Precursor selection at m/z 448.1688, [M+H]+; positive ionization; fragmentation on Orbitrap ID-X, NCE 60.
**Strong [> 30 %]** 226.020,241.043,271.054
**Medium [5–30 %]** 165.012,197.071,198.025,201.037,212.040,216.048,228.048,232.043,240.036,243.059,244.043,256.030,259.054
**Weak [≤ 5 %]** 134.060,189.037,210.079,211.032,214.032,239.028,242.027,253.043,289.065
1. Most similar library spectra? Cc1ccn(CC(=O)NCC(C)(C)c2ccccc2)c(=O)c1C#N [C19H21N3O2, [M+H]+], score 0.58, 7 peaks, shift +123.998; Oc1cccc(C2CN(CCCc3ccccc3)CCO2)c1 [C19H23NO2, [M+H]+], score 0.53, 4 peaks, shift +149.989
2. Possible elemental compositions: C25H25N3O3S (-0.3 ppm), C22H23F6NO2 (-4.0 ppm), C21H24F2N5O2P (-4.6 ppm); 102 CHNOPSFCl formulas within 5 ppm
3. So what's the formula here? C25H25N3O3S
4. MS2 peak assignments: 259.054 C13H11N2O2S+; 256.030 C13H8N2O2S+; 243.059 C13H11N2OS+; 241.043 C13H9N2OS+; 226.020 C12H6N2OS+
5. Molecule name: N-(2,6-diethylphenyl)-2-(5-(4-methoxyphenyl)-4-oxothieno[2,3-d]pyrimidin-3(4H)-yl)acetamide
6. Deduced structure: CCc1cccc(CC)c1NC(=O)Cn1cnc2scc(-c3ccc(OC)cc3)c2c1=O
